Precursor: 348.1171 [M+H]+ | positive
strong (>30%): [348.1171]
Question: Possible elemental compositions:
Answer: C10H26N3O4PS2 (-1.2 ppm), C17H18FN3O2S (-1.6 ppm), C19H22ClNOS (-3.6 ppm), C17H15F2N3O3 (+4.8 ppm); 41 CHNOPSFCl formulas within 5 ppm
Question: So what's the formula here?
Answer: C17H18FN3O2S
Question: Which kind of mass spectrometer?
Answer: Orbitrap ID-X
Question: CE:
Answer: NCE 20
